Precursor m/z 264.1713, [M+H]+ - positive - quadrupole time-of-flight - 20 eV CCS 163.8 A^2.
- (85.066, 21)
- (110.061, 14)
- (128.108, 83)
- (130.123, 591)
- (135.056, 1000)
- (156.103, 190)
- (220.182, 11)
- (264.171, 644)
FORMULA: C14H21N3O2
RDBE: 6
GROUPS: urea, pyridine
SMILES: CCN(CC1CCCO1)C(=O)Nc1ccnc(C)c1
